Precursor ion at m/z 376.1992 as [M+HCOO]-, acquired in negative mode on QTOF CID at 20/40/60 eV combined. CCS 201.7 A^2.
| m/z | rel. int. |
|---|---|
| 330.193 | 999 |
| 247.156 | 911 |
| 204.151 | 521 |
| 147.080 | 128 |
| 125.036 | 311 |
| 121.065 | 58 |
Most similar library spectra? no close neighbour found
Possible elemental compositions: C17H25N5O2 (+0.5 ppm), C14H26FN5O3 (-2.9 ppm), C12H26ClN9 (+3.1 ppm); 16 CHNOPSFCl formulas within 10 ppm
Formula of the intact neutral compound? C17H25N5O2
Annotated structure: Cc1cc(NC(=O)NC2CNC(=O)C2)cnc1N1CCCCC1C
